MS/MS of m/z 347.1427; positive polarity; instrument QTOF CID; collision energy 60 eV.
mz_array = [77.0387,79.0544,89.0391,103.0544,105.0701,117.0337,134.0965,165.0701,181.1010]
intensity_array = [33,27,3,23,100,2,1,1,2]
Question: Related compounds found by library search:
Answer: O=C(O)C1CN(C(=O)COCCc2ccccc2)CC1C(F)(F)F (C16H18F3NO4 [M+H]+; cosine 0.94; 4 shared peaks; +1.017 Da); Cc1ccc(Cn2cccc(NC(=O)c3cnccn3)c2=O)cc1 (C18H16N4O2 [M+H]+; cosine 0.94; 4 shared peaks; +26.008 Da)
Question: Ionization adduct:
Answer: [M+H]+
Question: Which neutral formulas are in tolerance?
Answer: C16H16F2N6O (+0.2 ppm), C18H22N2O3S (+0.9 ppm), C13H28FO5PS (-7.2 ppm); 77 CHNOPSFCl formulas within 10 ppm
Question: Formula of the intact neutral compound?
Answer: C18H22N2O3S
Question: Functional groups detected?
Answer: amide, sulfonamide, benzene ring
Question: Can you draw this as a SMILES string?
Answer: CCNS(=O)(=O)c1ccc(CC(=O)NCc2cccc(C)c2)cc1
